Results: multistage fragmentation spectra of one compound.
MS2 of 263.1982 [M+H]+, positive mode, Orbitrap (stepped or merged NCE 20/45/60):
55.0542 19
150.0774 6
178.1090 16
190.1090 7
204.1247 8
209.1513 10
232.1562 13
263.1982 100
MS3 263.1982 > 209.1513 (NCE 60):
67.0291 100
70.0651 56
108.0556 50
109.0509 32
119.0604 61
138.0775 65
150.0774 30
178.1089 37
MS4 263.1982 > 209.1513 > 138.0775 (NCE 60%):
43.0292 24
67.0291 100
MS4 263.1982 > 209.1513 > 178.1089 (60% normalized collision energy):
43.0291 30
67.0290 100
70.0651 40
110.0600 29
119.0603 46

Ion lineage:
C13H23N6+ -(C4H6)-> C9H17N6+ -(C4H9N)-> C5H8N5+
C13H23N6+ -(C4H6)-> C9H17N6+ -(CH5N)-> C8H12N5+
formula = C13H22N6
smiles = CNC1CCN(c2cc(NCC3CC3)nc(N)n2)C1
name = Adriforant
